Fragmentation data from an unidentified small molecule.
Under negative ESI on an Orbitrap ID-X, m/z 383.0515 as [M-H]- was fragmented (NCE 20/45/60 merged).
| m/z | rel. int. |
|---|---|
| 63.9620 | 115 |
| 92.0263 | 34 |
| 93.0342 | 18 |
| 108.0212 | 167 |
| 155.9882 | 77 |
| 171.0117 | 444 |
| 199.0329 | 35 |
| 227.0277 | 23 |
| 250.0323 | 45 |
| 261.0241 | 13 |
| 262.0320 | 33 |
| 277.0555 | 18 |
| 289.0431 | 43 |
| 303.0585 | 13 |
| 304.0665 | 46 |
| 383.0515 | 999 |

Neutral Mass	384.0602
Precursor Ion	C19H15N2O3S2-
Fragments	171.0117 C7H7O3S-; 155.9882 C6H4O3S-; 63.9620 O2S-
Formula	C19H16N2O3S2
Rdbe	13
Groups	methoxy, aniline nitrogen, nitrile, sulfonamide, benzene ring, thiophene
Smiles	COc1ccc(S(=O)(=O)Nc2cc(-c3csc(C#N)c3)ccc2C)cc1
